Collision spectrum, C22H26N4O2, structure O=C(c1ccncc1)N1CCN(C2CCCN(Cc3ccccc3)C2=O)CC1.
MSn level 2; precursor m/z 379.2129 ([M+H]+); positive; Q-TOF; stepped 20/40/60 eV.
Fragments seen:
379.2144  1.00 "C22H27N4O2+"
91.0547  0.63 "C7H7+"
160.1129  0.54 "C11H14N+"
244.1448  0.37 "C14H18N3O+"
175.0871  0.26 "C10H11N2O+"
106.0293  0.25 "C6H4NO+"
78.0338  0.09 "C5H4N+"
149.0716  0.06 "C8H9N2O+"
138.1156  0.05 "C8H14N2+"
162.1282  0.04 "C11H16N+"
123.0920  0.03 "C7H11N2+"
246.1561  0.02
CCS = 199.9
